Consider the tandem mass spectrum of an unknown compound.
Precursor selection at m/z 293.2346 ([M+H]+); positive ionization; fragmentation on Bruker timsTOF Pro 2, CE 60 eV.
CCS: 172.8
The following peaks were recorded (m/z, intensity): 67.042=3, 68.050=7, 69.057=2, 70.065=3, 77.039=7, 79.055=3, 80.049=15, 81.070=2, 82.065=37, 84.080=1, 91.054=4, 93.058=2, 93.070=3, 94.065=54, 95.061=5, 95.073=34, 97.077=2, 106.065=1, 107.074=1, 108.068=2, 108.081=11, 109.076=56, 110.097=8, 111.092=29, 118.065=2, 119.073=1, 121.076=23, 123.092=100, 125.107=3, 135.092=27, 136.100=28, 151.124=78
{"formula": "C16H28N4O", "rdbe": "5", "groups": "urea, pyrazole", "name": "1-(2-methylcyclopentyl)-3-[1-(1,3,5-trimethyl-1H-pyrazol-4-yl)propan-2-yl]urea", "smiles": "Cc1nn(C)c(C)c1CC(C)NC(=O)NC1CCCC1C"}
